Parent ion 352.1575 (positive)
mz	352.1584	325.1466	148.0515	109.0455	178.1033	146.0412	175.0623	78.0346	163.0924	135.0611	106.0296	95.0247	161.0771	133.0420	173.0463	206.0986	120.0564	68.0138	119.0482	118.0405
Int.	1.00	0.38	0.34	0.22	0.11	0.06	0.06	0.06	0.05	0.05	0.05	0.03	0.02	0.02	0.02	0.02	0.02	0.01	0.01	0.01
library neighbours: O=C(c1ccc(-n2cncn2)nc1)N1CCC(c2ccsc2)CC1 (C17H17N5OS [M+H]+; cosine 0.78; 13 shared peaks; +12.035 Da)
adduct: [M+H]+
candidate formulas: C13H23ClF5N3 (+0.4 ppm), C19H18FN5O (+2.0 ppm), C10H25Cl2F2N7 (-4.1 ppm), C9H24F3N7S2 (+4.4 ppm), C14H18F5N5 (+5.7 ppm); 54 CHNOPSFCl formulas within 10 ppm
formula: C19H18FN5O
fragments: 178.1033 C11H13FN+; 175.0623 C8H7N4O+; 163.0924 C11H12F+; 135.0611 C9H8F+; 109.0455 C7H6F+
smiles: C1CC(Cc2ccc(F)cc2)CN1C(=O)c1ccc(-n2cncn2)nc1
instrument: Bruker timsTOF Pro 2
collision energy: stepped 20/40/60 eV
ccs: 191.5
